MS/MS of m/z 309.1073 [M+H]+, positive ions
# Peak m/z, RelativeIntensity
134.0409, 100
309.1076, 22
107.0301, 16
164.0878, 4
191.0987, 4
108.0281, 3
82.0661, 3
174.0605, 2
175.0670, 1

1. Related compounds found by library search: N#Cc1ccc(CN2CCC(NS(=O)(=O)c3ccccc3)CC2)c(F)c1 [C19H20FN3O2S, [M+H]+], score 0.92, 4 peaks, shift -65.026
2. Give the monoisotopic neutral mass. 308.0995
3. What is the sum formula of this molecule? C15H17FN2O2S
4. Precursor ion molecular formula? C15H18FN2O2S+
5. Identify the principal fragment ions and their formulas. 191.0987 C11H12FN2+; 164.0878 C10H11FN+; 134.0409 C8H5FN+; 107.0301 C7H4F+
6. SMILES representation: N#Cc1cc(F)ccc1CN(C1CC1)C1CCS(=O)(=O)C1
7. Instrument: Bruker timsTOF Pro 2
8. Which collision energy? stepped 20/40/60 eV
9. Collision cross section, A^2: 164.6
